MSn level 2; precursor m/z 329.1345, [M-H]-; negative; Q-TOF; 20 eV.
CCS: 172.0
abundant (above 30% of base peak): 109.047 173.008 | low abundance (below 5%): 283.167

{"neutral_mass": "330.1413", "candidate_formulas": "C17H27ClO2S (-0.8 ppm), C15H23FN2O3S (+1.3 ppm), C11H22N8S2 (+2.7 ppm), C18H19F5 (+3.3 ppm), C13H23ClN6S (+7.4 ppm); 59 CHNOPSFCl formulas within 10 ppm", "formula": "C15H23FN2O3S", "fragments": "173.008 C7H6FO2S-; 109.047 C7H6F-", "groups": "amide, sulfonamide, benzene ring, aryl fluoride", "smiles": "CCN(CC(=O)NC(C)(C)C)S(=O)(=O)Cc1cccc(F)c1"}
